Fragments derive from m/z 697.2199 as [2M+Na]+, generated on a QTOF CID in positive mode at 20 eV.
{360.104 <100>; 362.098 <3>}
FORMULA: C17H20FNO3S
